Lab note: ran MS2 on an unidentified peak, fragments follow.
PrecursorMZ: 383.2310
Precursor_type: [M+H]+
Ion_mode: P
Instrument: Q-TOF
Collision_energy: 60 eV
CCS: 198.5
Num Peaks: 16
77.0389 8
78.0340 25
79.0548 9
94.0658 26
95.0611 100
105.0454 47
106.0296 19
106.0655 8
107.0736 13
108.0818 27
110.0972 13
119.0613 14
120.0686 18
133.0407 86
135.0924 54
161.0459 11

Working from [M+H]+: M = 383.2310 - 1.0073 = 382.2237 Da.
Mass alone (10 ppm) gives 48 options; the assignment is C19H26N8O, error +2.0 ppm, RDBE 11.
Top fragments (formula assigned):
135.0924 C8H11N2+, loss of C11H16N6O
120.0686 C7H8N2+, loss of C12H19N6O
119.0613 C7H7N2+, loss of C12H20N6O
108.0818 C7H10N+, loss of C12H17N7O
107.0736 C7H9N+, loss of C12H18N7O
105.0454 C6H5N2+, loss of C13H22N6O
95.0611 C5H7N2+, loss of C14H20N6O
94.0658 C6H8N+, loss of C13H19N7O
78.0340 C5H4N+, loss of C14H23N7O
Which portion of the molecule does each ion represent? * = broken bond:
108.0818 *CC1CCCN(C)C1*
95.0611 *C(*)c1cnn(C)c1
94.0658 *C1CCCN(C)C1*
Output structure CN(CC1CCCN(C)C1c1cnn(C)c1)C(=O)c1cnc2c(c1)nnn2C, formula C19H26N8O.
